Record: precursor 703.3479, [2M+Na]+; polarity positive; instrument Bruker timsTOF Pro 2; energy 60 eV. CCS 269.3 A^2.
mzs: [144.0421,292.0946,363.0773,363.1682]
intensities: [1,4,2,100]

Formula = C20H24N2O3
Fragments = 363.1682 C20H24N2NaO3+; 292.0946 C16H15NNaO3+
Smiles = Cc1cc(C(=O)NC(Cc2ccccc2)C(=O)N2CCCC2)c(C)o1
Name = 2,5-dimethyl-N-[1-oxo-3-phenyl-1-(pyrrolidin-1-yl)propan-2-yl]furan-3-carboxamide
